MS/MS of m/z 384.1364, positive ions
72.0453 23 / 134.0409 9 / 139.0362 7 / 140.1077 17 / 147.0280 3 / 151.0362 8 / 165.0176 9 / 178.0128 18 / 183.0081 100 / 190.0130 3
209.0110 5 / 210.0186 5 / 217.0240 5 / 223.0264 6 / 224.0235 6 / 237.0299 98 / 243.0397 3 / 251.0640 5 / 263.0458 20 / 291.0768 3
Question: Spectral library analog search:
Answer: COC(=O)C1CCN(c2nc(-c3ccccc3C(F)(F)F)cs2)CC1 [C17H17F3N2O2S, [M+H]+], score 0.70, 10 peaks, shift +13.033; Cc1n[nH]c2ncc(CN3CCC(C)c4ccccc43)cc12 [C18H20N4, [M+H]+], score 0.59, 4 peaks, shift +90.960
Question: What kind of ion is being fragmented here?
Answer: [M+H]+
Question: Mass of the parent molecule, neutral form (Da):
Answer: 383.1279
Question: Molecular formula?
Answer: C18H20F3N3OS
Question: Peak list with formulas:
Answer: 251.0640 C15H11N2S+, 210.0186 C10H6F2NS+, 209.0110 C10H5F2NS+, 140.1077 C8H14NO+, 72.0453 C3H6NO+
Question: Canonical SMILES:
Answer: CN(C)C(=O)C1CCN(c2nc(-c3ccccc3C(F)(F)F)cs2)CC1
Question: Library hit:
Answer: N,N-dimethyl-1-{4-[2-(trifluoromethyl)phenyl]-1,3-thiazol-2-yl}piperidine-4-carboxamide
Question: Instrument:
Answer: Bruker timsTOF Pro 2
Question: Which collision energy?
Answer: 60 eV
Question: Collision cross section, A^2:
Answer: 185.5
